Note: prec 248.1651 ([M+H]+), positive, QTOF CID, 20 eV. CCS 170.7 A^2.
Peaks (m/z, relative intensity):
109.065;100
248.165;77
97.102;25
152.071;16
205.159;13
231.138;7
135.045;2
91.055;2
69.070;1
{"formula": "C15H21NO2", "smiles": "Cc1ccc(C(N)=O)cc1OCCC1CCCC1"}
